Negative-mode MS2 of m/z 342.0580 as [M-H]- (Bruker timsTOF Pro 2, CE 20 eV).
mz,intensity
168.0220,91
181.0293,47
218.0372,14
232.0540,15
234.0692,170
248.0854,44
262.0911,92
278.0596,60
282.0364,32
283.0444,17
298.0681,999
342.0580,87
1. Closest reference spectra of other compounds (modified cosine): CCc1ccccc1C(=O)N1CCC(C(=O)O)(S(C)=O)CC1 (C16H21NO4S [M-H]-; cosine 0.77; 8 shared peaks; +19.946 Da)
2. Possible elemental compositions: C15H18ClNO4S (+2.2 ppm), C14H7F2N7O2 (+6.8 ppm), C11H20Cl2N3O3P (+9.7 ppm); 97 CHNOPSFCl formulas within 10 ppm
3. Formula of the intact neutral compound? C15H18ClNO4S
4. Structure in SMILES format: Cc1cc(Cl)ccc1C(=O)N1CCC(C(=O)O)(S(C)=O)CC1
